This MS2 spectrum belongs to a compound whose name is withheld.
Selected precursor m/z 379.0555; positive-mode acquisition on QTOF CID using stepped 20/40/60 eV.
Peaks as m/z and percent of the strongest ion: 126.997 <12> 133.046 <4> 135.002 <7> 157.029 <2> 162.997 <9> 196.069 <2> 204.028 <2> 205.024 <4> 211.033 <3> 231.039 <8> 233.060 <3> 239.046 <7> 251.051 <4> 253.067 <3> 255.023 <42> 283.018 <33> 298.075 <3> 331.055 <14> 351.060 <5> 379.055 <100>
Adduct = [M+H]+
Precursor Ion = C20H12FN2O3S+
Fragments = 351.060 C19H12FN2O2S+, 283.018 C14H7N2O3S+, 255.023 C13H7N2O2S+, 251.051 C16H8FO2+, 233.060 C16H9O2+, 211.033 C12H7N2S+, 205.024 C10H6FN2S+, 126.997 C4H3N2OS+
Neutral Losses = CO (carbon monoxide) to 351.060
Formula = C20H11FN2O3S
Rdbe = 16
Groups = lactam, benzene ring, thiazole, aryl fluoride
Smiles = O=C1c2oc3ccccc3c(=O)c2C(c2ccccc2F)N1c1nccs1
Name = 1-(2-fluorophenyl)-2-(1,3-thiazol-2-yl)-1H,2H,3H,9H-chromeno[2,3-c]pyrrole-3,9-dione
